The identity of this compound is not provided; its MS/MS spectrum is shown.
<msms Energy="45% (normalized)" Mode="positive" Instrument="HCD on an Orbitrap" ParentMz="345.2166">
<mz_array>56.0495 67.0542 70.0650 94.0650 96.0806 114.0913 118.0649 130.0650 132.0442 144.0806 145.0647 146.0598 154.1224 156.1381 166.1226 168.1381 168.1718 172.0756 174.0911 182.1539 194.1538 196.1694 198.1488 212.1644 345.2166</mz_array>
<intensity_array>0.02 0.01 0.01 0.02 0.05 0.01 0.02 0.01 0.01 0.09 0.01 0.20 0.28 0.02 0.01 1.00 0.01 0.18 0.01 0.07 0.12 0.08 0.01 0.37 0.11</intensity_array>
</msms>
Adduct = [M+H]+
Formula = C20H28N2O3
Smiles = OC(COc1ccc2cc[nH]c2c1)CN1CCC2(CCOCC2)CC1
